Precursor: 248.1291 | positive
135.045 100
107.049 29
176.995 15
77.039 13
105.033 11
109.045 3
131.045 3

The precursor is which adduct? [M+H-H2O]+
Neutral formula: C14H19NO4
Precursor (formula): C14H18NO3+
Determine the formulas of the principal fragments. 135.045 C8H7O2+, 107.049 C7H7O+, 105.033 C7H5O+, 77.039 C6H5+
Propose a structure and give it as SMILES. COc1ccc(C(=O)NC(C(=O)O)C(C)(C)C)cc1
Instrument: Bruker timsTOF Pro 2
Which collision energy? 40 eV
CCS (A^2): 153.9
